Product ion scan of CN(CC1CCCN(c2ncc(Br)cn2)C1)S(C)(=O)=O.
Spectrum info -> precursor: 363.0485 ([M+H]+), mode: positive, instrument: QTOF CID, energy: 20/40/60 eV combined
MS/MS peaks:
110.097 (5), 121.064 (2), 122.027 (3), 156.940 (2), 157.960 (3), 158.956 (3), 172.972 (3), 173.967 (5), 185.967 (15), 197.967 (2), 199.982 (65), 211.983 (6), 225.998 (8), 237.998 (9), 240.014 (4), 253.022 (3), 254.029 (14), 363.050 (100)
Collision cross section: 168.3
